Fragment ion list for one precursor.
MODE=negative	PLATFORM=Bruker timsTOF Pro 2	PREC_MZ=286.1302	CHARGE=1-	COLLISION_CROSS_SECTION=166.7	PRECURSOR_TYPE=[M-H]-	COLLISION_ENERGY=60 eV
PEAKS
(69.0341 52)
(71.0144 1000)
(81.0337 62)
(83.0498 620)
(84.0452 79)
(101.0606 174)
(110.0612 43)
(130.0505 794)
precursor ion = C13H20NO6-
fragments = 130.0505 C5H8NO3-; 110.0612 C6H8NO-; 101.0606 C5H9O2-; 84.0452 C4H6NO-; 83.0498 C5H7O-; 81.0337 C5H5O-; 71.0144 C3H3O2-; 69.0341 C4H5O-
formula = C13H21NO6
rdbe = 4
smiles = O=C(O)C1COCCN1C(=O)CCOCC1CCCO1
